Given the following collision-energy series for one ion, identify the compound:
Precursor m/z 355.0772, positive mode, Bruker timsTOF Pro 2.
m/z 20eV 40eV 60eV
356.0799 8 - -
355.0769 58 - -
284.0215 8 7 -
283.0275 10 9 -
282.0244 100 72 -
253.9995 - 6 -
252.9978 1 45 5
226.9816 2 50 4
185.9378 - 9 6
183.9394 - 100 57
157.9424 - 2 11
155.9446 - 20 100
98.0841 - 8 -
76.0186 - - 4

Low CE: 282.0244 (C11H13BrN3O+) most intense. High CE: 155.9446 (C5H3BrN+) most intense.
1. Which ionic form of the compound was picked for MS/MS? [M+H]+
2. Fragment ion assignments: 282.0244 C11H13BrN3O+, 252.9978 C10H10BrN2O+, 226.9816 C8H8BrN2O+, 183.9394 C6H3BrNO+, 155.9446 C5H3BrN+
3. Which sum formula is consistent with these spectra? C14H19BrN4O2
4. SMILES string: CN(C)C(=O)CN1CCN(C(=O)c2cncc(Br)c2)CC1
5. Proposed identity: 2-[4-(5-bromopyridine-3-carbonyl)piperazin-1-yl]-N,N-dimethylacetamide
